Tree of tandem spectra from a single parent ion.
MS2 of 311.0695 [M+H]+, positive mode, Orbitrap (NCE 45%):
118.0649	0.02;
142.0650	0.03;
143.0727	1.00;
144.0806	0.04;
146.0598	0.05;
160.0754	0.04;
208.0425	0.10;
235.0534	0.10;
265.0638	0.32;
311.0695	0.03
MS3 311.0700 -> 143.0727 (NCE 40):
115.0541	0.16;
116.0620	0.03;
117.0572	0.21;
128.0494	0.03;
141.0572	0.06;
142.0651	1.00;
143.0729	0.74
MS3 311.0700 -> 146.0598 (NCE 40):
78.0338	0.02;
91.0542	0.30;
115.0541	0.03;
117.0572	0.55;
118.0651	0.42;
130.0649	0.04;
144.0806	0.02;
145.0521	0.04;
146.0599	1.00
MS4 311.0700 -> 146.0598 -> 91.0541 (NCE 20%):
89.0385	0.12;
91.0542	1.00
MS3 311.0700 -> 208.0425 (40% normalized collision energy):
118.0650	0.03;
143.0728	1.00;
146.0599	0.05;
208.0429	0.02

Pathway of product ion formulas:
C13H15N2O5S+ -(C3H6NO5S)-> C10H9N+
C13H15N2O5S+ -(C3H5NO3)-> C10H10NO2S+
1. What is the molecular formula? C13H14N2O5S
2. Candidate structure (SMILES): Cc1ccc(S(=O)(=O)NCC(O)C(=O)O)c2cccnc12
